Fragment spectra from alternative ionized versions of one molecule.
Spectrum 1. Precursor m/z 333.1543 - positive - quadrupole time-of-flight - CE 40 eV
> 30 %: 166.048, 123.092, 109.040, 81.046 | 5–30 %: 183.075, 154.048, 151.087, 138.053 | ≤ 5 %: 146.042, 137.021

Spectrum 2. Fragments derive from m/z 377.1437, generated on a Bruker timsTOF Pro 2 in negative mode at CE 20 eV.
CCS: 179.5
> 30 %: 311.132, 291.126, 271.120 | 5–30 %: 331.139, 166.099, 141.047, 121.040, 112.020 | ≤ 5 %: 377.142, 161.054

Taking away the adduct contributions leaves 332.1470 from 333.1543 as [M+H]+, 332.1455 from 377.1437 as [M+HCOO]-.
Formula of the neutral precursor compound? C14H19F3N4O2. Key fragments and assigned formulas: from the [M+H]+ precursor, 183.075 C6H10F3N2O+, 166.048 C6H7F3NO+, 154.048 C5H7F3NO+, 138.053 C5H7F3N+. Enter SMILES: CC(C)n1ccc(CC(=O)N2CC(C(N)=O)C(C(F)(F)F)C2)n1.
